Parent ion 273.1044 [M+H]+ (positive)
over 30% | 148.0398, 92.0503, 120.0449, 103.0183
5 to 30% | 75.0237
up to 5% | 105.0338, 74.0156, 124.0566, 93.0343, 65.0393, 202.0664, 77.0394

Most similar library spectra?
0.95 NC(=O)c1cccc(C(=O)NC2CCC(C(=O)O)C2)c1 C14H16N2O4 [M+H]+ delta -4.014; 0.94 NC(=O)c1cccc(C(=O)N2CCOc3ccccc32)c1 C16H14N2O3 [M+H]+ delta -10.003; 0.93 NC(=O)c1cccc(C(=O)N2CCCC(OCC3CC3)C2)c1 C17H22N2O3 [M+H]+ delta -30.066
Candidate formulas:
C10H16F4N2S (+0.3 ppm), C15H13FN2O2 (+3.7 ppm), C8H21N2O4PS (+4.3 ppm), C12H17FN2O2S (-8.6 ppm); 29 CHNOPSFCl formulas within 10 ppm
Predicted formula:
C15H13FN2O2
MS2 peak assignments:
148.0398 C8H6NO2+; 120.0449 C7H6NO+; 105.0338 C7H5O+; 103.0183 C7H3O+
Can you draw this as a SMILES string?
Cc1ccc(NC(=O)c2cccc(C(N)=O)c2)cc1F
Instrument:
Bruker timsTOF Pro 2
Energy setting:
40 eV
Collision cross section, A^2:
167.4
